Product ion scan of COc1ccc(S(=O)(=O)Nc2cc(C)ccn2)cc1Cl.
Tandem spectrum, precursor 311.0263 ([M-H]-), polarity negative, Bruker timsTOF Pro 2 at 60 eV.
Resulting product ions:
80.0517	4
89.0267	4
105.0454	45
105.0480	11
107.0613	100
125.9879	49
131.0367	4
140.9982	6
141.9818	3
151.9899	30
164.9976	3
165.0014	3
191.0125	23
192.0233	3
204.0222	4
205.0302	15
231.0328	45
231.0448	6
Collision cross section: 170.7
